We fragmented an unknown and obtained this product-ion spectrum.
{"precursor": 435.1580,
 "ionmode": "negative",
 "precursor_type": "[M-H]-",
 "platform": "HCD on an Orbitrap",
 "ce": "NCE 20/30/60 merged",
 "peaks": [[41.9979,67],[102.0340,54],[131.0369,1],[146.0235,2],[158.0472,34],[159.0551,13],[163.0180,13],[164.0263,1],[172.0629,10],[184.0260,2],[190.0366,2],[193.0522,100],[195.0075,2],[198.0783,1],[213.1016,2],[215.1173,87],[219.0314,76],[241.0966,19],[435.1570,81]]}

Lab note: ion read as [M-H]-, so M = 435.1580 + 1.0073 = 436.1653 Da.
Filtering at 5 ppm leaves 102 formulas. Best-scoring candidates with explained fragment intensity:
C22H21FN6O3 -1.5 ppm, 100%
C21H25FN2O7 +1.6 ppm, 100%
C24H25ClN4O2 -3.0 ppm, 100%
The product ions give C24H25ClN4O2 and C22H21FN6O3 the same support; formula: C24H25ClN4O2 (-3.0 ppm, RDBE 14).
Top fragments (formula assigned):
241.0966 C14H13N2O2-, loss of C10H11ClN2
215.1173 C13H15N2O-, loss of C11H9ClN2O
172.0629 C10H8N2O-, loss of C14H16ClN2O
159.0551 C9H7N2O-, loss of C15H17ClN2O
158.0472 C9H6N2O-, loss of C15H18ClN2O
41.9979 CNO-, loss of C23H24ClN3O; cyanate
Explained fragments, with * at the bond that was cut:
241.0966 *C(=O)Cc1nn(CC(C)C)c(=O)c2ccccc12
215.1173 *Cc1nn(CC(C)C)c(=O)c2ccccc12
172.0629 *Cc1nn(C*)c(=O)c2ccccc12
In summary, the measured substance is CC(C)Cn1nc(CC(=O)NCCc2c[nH]c3ccc(Cl)cc23)c2ccccc2c1=O, of composition C24H25ClN4O2.
How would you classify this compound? Diazanaphthalenes / Benzodiazines
